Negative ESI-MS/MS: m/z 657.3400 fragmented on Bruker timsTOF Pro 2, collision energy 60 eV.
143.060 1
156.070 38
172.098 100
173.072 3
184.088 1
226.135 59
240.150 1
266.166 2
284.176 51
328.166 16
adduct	[2M-H]-
neutral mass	329.1739
formula	C18H23N3O3
fragments	328.166 C18H22N3O3-; 284.176 C17H22N3O-; 226.135 C14H16N3-; 172.098 C8H14NO3-; 156.070 C10H8N2-
groups	carboxylic acid; tertiary amine; benzene ring; morpholine; pyrazole
smiles	CC1(C)CN(Cc2cc(-c3ccccc3)n[nH]2)CC(CC(=O)O)O1
